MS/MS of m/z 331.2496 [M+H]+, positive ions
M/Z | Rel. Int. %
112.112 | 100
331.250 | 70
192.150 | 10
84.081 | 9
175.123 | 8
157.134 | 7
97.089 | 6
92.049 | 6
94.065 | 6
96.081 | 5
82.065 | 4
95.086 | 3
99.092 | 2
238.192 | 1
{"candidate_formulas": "C19H30N4O (+1.1 ppm), C9H28F2N10O (+2.3 ppm), C12H27FN10 (+5.8 ppm); 11 CHNOPSFCl formulas within 10 ppm", "formula": "C19H30N4O", "precursor_ion": "C19H31N4O+", "fragments": "192.150 C11H18N3+, 175.123 C11H15N2+, 157.134 C8H17N2O+, 112.112 C7H14N+, 97.089 C6H11N+, 94.065 C6H8N+, 92.049 C6H6N+, 84.081 C5H10N+", "name": "3,3-dimethyl-N-{1-[(pyridin-3-yl)methyl]piperidin-4-yl}piperidine-2-carboxamide", "smiles": "CC1(C)CCCNC1C(=O)NC1CCN(Cc2cccnc2)CC1", "instrument": "Bruker timsTOF Pro 2", "collision_energy": "20/40/60 eV combined", "ccs": "180.8"}
